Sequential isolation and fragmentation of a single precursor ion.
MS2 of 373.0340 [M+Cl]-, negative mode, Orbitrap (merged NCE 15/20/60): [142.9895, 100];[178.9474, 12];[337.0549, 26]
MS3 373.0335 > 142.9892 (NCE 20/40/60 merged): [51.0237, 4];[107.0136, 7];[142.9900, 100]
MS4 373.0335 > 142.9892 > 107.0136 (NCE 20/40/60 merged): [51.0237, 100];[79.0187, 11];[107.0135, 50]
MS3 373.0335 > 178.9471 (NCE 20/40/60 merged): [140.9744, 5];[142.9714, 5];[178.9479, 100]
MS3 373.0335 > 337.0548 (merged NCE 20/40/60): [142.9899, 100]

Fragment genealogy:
C13H14Cl2F3N2O3- -(ClH)-> C13H13ClF3N2O3-
Formula	C13H14ClF3N2O3
Smiles	CCC(C)NC(=O)NC1(C(F)(F)F)Oc2ccc(Cl)cc2O1
Name	N-(sec-butyl)-N'-[5-chloro-2-(trifluoromethyl)-1,3-benzodioxol-2-yl]urea
